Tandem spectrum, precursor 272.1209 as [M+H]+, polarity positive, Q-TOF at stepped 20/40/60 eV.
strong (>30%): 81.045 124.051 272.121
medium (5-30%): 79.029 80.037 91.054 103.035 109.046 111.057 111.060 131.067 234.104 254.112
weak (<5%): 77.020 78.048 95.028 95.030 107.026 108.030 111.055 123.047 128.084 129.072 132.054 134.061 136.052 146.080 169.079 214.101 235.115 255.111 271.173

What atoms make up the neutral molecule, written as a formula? C12H15F2N3O2. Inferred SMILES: OC1(CNC(=O)c2cnccn2)CCC(F)(F)CC1. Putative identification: N-[(4,4-difluoro-1-hydroxycyclohexyl)methyl]pyrazine-2-carboxamide.
